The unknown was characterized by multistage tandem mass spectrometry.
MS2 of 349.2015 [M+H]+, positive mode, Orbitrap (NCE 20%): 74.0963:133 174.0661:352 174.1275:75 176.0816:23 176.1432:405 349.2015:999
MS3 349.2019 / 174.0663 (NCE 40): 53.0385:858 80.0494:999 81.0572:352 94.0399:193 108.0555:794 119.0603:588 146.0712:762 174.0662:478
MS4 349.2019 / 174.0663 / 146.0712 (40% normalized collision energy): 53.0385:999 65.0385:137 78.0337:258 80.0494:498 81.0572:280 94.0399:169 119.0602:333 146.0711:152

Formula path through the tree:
C21H25N4O+, minus C12H17N gives C9H8N3O+, minus CO gives C8H8N3+
- Neutral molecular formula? C21H24N4O
- Assigned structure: Cc1nc2ccnn2c(C)c1C(=O)N1CCCC(c2ccccc2)CC1
